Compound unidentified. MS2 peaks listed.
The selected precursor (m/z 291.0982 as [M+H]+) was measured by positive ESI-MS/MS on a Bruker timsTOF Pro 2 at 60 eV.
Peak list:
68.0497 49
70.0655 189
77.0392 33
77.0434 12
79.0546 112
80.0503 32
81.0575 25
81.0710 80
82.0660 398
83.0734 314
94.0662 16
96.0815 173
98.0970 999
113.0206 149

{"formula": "C12H16F2N2O2S", "smiles": "CC1NCCCC1NS(=O)(=O)c1ccc(F)c(F)c1"}
